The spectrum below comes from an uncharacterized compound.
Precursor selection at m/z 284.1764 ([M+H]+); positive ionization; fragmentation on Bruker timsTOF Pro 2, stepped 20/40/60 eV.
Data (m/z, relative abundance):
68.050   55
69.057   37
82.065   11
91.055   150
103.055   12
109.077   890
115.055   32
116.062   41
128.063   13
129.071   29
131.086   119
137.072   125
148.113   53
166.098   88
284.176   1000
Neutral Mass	283.1685
Fragments	166.098 C8H12N3O+, 148.113 C10H14N+, 137.072 C7H9N2O+, 131.086 C10H11+, 116.062 C9H8+, 109.077 C6H9N2+, 91.055 C7H7+, 68.050 C4H6N+
Formula	C17H21N3O
Smiles	Cc1n[nH]c(C)c1CC(=O)N1CCC1Cc1ccccc1
